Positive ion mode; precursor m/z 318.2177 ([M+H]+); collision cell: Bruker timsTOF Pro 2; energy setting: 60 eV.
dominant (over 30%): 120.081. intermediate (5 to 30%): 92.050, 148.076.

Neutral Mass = 317.2103
Precursor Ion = C18H28N3O2+
Formula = C18H27N3O2
Smiles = n1ccccc1CCCC(=O)N1CCCC1C(=O)N(CC)CC
